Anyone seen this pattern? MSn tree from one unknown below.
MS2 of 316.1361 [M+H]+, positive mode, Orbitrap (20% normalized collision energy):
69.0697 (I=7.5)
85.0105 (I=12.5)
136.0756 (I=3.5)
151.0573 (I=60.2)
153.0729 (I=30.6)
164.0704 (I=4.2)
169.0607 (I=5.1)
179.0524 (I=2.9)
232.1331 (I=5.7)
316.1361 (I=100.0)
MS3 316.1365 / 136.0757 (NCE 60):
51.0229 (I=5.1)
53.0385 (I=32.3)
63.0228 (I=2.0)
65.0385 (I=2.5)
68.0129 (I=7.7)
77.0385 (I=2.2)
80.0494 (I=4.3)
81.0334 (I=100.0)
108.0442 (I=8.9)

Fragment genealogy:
C18H22NO2S+, minus C10H12OS gives C8H10NO+
1. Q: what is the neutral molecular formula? C18H21NO2S
2. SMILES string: CCOc1ccc(NC(=O)C2(c3cccs3)CCCC2)cc1
